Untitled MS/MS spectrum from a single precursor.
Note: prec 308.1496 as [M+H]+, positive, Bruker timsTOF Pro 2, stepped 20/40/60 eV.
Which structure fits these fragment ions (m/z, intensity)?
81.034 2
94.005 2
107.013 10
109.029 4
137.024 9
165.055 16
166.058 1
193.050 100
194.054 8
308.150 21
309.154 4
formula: C16H21NO5
groups: amide; methoxy; benzene ring; morpholine
smiles: c1c(C(=O)N2CC(C)OCC2C)cc(OC)c2c1OCCO2
